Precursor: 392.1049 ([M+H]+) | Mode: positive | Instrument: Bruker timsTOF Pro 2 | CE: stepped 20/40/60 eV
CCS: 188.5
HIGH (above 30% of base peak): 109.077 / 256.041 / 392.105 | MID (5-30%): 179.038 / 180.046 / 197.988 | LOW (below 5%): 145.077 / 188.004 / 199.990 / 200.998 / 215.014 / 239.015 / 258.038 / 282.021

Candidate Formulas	C18H19Cl2N5O (+2.4 ppm), C16H20F2NO6P (-5.1 ppm), C21H17ClF3NO (+6.5 ppm), C13H21ClF3N3O3S (+8.2 ppm); 157 CHNOPSFCl formulas within 10 ppm
Formula	C18H19Cl2N5O
Precursor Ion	C18H20Cl2N5O+
Name	N-[1-(3,4-dichlorophenyl)-3,4-dimethyl-1H-pyrazol-5-yl]-2-(1-methyl-1H-pyrazol-4-yl)propanamide
Smiles	Cc1nn(-c2ccc(Cl)c(Cl)c2)c(NC(=O)C(C)c2cnn(C)c2)c1C
